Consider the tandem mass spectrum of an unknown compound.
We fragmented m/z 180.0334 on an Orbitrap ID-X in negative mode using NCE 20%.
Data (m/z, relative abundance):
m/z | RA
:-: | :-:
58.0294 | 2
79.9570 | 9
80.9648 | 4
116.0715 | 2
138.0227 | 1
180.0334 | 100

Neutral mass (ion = [M-H]-): 180.0334 + 1.0073 = 181.0407 Da.
How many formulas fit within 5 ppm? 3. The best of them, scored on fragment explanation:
C8H8ClN3 0.0 ppm, 0%
C5H11NO4S -1.1 ppm, 100%
C6H4FN5O +3.8 ppm, 8%
m/z 79.9570 fits C5H11NO4S (as O3S-) and rules out C6H4FN5O.
Fragment-based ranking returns C5H11NO4S; error = -1.1 ppm, RDBE = 1.
Main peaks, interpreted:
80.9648 HO3S-, loss of C5H9NO
79.9570 O3S-, loss of C5H10NO; SO3 radical anion
Which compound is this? Acamprosate, C5H11NO4S, SMILES CC(=O)NCCCS(=O)(=O)O.
Class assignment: Organic sulfonic acids and derivatives / Organosulfonic acids and derivatives
